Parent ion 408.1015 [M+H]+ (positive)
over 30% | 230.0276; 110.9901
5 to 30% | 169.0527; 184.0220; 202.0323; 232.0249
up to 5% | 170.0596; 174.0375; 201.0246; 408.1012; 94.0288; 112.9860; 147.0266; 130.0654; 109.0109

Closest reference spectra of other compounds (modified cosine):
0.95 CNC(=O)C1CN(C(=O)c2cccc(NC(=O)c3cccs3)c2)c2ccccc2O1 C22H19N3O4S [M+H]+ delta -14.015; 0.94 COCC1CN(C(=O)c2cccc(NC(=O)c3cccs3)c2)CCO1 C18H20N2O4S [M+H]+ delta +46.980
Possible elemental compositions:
C21H17N3O4S (+0.6 ppm), C15H23Cl2N5O2S (-1.8 ppm), C16H23FNO6PS (-6.3 ppm); 194 CHNOPSFCl formulas within 10 ppm
What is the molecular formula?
C21H17N3O4S
Which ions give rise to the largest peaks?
230.0276 C12H8NO2S+; 184.0220 C11H6NS+; 110.9901 C5H3OS+
If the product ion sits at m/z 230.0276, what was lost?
C9H10N2O2
What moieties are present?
amide; benzene ring; thiophene
Structure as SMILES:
NC(=O)C1CN(C(=O)c2cccc(NC(=O)c3cccs3)c2)c2ccccc2O1
Instrument:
Bruker timsTOF Pro 2
Energy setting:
stepped 20/40/60 eV
Collision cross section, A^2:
192.4
